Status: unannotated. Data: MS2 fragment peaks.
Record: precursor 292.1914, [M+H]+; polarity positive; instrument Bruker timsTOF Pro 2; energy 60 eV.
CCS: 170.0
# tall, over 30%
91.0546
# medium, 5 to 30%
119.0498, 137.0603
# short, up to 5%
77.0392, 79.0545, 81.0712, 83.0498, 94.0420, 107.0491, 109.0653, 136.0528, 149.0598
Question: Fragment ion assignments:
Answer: 137.0603 C8H9O2+, 119.0498 C8H7O+, 91.0546 C7H7+
Question: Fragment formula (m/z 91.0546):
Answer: C7H7+
Question: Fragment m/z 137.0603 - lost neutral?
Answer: C9H17NO
Question: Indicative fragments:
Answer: 91.0546 = benzyl/tropylium
Question: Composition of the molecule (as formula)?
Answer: C17H25NO3
Question: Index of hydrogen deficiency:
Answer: 6
Question: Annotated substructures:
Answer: amide; benzene ring
Question: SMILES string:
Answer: CCOc1ccc(CCNC(=O)C2CC2C)cc1OCC
